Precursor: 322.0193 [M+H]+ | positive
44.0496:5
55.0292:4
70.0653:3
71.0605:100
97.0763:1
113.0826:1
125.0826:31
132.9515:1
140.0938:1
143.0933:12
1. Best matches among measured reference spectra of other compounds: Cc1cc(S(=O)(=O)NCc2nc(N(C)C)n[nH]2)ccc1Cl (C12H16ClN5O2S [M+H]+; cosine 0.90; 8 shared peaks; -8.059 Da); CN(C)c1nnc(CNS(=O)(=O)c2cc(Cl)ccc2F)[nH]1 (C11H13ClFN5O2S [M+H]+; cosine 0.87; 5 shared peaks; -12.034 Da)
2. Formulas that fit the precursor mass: C9H12ClN5O2S2 (-0.2 ppm), C9H4ClN9O3 (-1.7 ppm), C8H16ClNO6S2 (+3.9 ppm); 38 CHNOPSFCl formulas within 5 ppm
3. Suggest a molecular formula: C9H12ClN5O2S2
4. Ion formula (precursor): C9H13ClN5O2S2+
5. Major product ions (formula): 125.0826 C5H9N4+, 44.0496 C2H6N+
6. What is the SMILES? CN(C)c1n[nH]c(CNS(=O)(=O)c2sccc2Cl)n1
7. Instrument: Orbitrap ID-X
8. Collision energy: NCE 60
